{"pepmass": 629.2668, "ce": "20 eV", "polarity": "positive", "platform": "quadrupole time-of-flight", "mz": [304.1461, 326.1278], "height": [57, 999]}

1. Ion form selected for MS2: [2M+Na]+
2. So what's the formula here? C16H18FN3O2
3. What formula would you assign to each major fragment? 326.1278 C16H18FN3NaO2+
